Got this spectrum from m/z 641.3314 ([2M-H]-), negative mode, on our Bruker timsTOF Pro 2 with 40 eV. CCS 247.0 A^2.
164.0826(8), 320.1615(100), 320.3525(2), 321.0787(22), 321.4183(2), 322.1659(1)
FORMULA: C16H23N3O4
SMILES: Cn1nc(C(=O)NCC(C(=O)O)C2CCOCC2)cc1C1CC1
